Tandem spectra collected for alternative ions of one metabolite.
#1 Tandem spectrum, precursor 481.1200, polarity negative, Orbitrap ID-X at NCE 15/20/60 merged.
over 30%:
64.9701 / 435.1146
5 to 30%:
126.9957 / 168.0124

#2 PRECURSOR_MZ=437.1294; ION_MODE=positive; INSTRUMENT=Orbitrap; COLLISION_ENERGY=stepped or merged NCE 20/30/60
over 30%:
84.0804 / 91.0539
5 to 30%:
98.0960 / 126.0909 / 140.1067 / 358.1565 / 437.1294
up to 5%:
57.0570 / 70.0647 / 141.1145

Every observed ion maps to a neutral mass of 436.1218 from 481.1200 as [M+HCOO]-, 436.1221 from 437.1294 as [M+H]+.
Formula: C21H25ClN2O4S
Fragments: from the [M+HCOO]- precursor, 435.1146 C21H24ClN2O4S-; 168.0124 C7H6NO2S-; 126.9957 C6H4ClO-; 64.9701 HO2S-
Smiles: O=C(COc1ccc(S(=O)(=O)NCc2ccccc2)cc1Cl)N1CCCCCC1
